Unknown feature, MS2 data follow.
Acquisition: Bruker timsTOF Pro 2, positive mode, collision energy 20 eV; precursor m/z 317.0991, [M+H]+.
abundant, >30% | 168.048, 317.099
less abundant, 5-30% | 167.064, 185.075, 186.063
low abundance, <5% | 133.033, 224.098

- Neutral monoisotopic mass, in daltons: 316.0915
- Give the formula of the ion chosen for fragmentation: C13H21N2O3S2+
- Major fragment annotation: 185.075 C8H13N2OS+, 168.048 C8H10NOS+, 167.064 C8H11N2S+
- Deduce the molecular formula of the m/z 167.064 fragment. C8H11N2S+
- Which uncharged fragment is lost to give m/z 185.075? C5H8O2S
- Formula: C13H20N2O3S2
- Calculate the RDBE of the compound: 5
- Functional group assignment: amide, thiazole
- Structure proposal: CC(C)Cc1nc(C(=O)NC2(C)CCS(=O)(=O)C2)cs1
